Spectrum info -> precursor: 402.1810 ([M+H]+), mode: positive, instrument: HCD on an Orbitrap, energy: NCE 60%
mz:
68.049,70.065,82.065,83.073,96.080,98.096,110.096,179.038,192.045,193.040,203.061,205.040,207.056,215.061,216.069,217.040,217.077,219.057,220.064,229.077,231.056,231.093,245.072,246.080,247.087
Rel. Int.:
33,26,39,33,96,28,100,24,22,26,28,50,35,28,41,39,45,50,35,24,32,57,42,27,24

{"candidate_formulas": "C17H23N9OS (-2.3 ppm), C21H24FN3O4 (-3.4 ppm), C14H24ClF4N7 (+4.8 ppm); 52 CHNOPSFCl formulas within 5 ppm", "formula": "C21H24FN3O4", "precursor_ion": "C21H25FN3O4+", "fragments": "245.072 C13H10FN2O2+; 231.093 C13H12FN2O+; 219.057 C11H8FN2O2+; 217.077 C12H10FN2O+; 216.069 C12H9FN2O+; 205.040 C10H6FN2O2+; 110.096 C7H12N+; 96.080 C6H10N+", "name": "Moxifloxacin", "smiles": "COc1c(N2CC3CCCNC3C2)c(F)cc2c(=O)c(C(=O)O)cn(C3CC3)c12"}
